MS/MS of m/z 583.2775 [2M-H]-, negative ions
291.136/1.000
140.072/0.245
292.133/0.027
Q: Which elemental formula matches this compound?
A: C15H20N2O4
Q: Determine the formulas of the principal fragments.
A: 291.136 C15H19N2O4-, 140.072 C7H10NO2-
Q: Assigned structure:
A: C1C2C(NC(=O)CCc3c(C)noc3C)CC(C(=O)O)C12
Q: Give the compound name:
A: rac-(1R,2R,4S,5S)-4-[3-(3,5-dimethyl-1,2-oxazol-4-yl)propanamido]bicyclo[3.1.0]hexane-2-carboxylic acid
Q: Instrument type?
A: Bruker timsTOF Pro 2
Q: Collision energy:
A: 20/40/60 eV combined
Q: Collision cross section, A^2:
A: 238.2
